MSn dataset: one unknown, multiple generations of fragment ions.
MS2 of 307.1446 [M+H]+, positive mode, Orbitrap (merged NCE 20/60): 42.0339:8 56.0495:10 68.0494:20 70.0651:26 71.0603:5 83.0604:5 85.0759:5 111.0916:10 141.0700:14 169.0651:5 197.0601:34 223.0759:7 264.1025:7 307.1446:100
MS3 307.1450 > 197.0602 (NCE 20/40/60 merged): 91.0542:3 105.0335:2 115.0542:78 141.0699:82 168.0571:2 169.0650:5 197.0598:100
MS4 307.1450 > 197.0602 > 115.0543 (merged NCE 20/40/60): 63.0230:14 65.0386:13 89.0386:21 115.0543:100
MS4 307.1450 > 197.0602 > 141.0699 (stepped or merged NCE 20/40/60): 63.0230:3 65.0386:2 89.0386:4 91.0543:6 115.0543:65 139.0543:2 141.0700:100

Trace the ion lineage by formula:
C19H19N2O2+ -(C6H10N2)-> C13H9O2+ -(C2O2)-> C11H9+
FORMULA	C19H18N2O2
SMILES	O=c1cc(N2CCNCC2)oc2c(-c3ccccc3)cccc12
